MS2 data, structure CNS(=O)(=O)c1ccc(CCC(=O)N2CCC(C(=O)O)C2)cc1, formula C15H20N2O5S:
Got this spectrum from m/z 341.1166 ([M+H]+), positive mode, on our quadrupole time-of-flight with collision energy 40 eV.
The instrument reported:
- high, above 30% of base peak: 98.061, 116.071, 142.051, 134.097
- mid, 5-30%: 133.066, 120.081, 246.113, 204.103
